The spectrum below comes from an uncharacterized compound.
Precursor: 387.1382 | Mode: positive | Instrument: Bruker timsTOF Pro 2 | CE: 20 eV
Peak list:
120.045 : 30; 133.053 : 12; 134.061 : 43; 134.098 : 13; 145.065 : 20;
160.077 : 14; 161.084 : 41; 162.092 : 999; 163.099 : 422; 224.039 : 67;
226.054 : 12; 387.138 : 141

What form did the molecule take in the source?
[M+H]+
Q: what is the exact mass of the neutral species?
386.1300
Formula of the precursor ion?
C20H23N2O4S+
Major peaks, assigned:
224.039 C10H10NO3S+, 163.099 C10H13NO+, 162.092 C10H12NO+, 161.084 C10H11NO+, 134.061 C8H8NO+
Going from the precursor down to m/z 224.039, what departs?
C10H13NO
Molecular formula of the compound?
C20H22N2O4S
Top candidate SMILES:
c1(S(=O)(=O)N2CC(CC)Oc3ccccc32)ccc2c(c1)CCN2C(C)=O
